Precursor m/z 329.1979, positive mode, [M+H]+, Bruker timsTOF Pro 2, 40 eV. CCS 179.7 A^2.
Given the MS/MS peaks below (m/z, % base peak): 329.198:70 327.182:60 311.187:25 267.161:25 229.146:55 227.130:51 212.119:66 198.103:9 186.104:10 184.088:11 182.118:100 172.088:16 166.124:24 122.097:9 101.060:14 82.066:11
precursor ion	C18H25N4O2+
fragments	311.187 C18H23N4O+, 267.161 C16H19N4+, 229.146 C13H17N4+, 227.130 C13H15N4+, 212.119 C13H14N3+, 182.118 C10H16NO2+, 172.088 C10H10N3+, 166.124 C10H16NO+
formula	C18H24N4O2
groups	carboxylic acid, tertiary amine, benzene ring, piperidine
smiles	O=C(O)CCCCN1CCC(c2nc(-c3ccccc3)n[nH]2)CC1
